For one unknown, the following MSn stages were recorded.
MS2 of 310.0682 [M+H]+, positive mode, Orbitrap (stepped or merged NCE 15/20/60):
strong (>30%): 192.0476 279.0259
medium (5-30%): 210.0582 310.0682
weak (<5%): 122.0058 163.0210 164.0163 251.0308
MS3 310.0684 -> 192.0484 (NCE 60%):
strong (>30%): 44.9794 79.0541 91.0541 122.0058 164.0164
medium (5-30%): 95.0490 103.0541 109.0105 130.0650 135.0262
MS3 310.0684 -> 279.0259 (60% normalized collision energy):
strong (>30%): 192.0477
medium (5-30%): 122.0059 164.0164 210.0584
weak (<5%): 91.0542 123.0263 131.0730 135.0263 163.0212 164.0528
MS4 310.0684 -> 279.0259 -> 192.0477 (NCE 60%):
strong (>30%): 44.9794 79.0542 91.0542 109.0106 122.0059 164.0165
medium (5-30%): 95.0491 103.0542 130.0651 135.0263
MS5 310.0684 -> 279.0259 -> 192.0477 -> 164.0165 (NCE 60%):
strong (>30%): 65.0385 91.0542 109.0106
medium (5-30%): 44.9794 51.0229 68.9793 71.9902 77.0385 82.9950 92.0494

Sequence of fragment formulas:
C13H16N3O2S2+ -(CH5N)-> C12H11N2O2S2+
- Give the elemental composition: C13H15N3O2S2
- Resolved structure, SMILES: CNC(=O)CSc1nc2sc3c(c2c(=O)[nH]1)CCCC3
